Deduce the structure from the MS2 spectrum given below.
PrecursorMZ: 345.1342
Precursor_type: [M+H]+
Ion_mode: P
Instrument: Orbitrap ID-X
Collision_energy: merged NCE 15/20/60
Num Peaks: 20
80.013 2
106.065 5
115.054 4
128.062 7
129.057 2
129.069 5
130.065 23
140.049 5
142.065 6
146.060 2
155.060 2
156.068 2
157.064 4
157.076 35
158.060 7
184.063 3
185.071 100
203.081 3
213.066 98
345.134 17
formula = C20H16N4O2
smiles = Cc1cccc(-c2noc(Cn3nc(-c4ccccc4)ccc3=O)n2)c1
